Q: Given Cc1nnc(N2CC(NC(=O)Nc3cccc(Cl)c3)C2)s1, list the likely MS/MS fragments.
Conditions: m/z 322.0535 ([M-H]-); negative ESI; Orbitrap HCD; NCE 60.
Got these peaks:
# mass/charge;RelativeIntensity [%];Annotation
41.9980;100;CNO-
74.0064;10;
99.0017;3;C3H3N2S-
110.0353;6;C4H4N3O-
114.0125;2;C3H4N3S-
126.0108;24;
151.0060;4;
